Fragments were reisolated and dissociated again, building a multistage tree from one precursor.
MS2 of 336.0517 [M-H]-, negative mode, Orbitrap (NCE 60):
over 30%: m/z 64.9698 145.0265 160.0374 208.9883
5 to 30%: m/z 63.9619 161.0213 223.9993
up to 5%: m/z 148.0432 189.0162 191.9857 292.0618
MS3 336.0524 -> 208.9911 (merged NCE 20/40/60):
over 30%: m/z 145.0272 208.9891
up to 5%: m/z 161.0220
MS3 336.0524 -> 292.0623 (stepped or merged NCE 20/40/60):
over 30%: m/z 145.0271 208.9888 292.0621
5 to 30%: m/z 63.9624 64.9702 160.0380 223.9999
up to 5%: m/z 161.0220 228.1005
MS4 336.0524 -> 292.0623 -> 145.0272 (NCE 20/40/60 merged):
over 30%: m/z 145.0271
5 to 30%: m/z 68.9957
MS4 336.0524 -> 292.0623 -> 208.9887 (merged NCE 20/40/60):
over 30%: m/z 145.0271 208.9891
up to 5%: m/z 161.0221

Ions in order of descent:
C13H13F3NO4S- -(C4H8F3N)-> C9H5O4S-
C13H13F3NO4S- -(CO2)-> C12H13F3NO2S- -(C5H9NO2S)-> C7H4F3-
C13H13F3NO4S- -(CO2)-> C12H13F3NO2S- -(C5H9N)-> C7H4F3O2S-
{"formula": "C13H14F3NO4S", "smiles": "O=C(O)CC1CCCN1S(=O)(=O)c1cccc(C(F)(F)F)c1"}
